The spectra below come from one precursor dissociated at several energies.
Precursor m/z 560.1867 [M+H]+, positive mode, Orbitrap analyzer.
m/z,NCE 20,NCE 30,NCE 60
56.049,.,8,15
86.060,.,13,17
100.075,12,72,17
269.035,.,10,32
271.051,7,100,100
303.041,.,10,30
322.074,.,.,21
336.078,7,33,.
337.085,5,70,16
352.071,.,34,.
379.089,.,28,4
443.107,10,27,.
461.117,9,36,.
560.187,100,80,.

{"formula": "C30H27ClFN5O3", "name": "Epertinib", "smiles": "CC#CC(=NOCC1COCCN1)c1ccc2ncnc(Nc3ccc(OCc4cccc(F)c4)c(Cl)c3)c2c1"}
